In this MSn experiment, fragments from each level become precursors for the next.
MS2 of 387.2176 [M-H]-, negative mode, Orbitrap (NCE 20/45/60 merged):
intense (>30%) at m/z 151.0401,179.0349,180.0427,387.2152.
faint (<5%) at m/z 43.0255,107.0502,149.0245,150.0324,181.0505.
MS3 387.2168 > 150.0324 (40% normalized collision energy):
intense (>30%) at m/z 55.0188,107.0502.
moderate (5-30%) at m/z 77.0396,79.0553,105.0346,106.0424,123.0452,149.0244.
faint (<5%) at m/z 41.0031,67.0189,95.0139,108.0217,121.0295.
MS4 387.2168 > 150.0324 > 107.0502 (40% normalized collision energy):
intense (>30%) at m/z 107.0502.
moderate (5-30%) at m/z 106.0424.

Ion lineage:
C23H31O5- -(C15H25O2)-> C8H6O3-
Chemical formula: C23H32O5
What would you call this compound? Myrothecisin D
Putative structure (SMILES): C(O)c1cc(O)c(CC2(C)C3=CCC(O)C(C)(C)C3CCC2C)c(O)c1C=O
